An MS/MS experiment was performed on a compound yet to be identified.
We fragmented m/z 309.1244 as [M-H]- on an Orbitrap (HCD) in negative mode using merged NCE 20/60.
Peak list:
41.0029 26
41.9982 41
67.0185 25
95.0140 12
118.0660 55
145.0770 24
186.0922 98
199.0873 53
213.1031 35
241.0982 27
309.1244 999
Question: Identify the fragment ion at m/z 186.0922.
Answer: C12H12NO-
Question: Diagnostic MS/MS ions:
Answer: 41.9982 = cyanate
Question: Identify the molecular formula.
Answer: C18H18N2O3
Question: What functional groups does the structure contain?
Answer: amide; benzene ring; furan
Question: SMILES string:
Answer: O=C(Nc1ccc2c(c1)CN(C(=O)c1ccco1)CC2)C1CC1
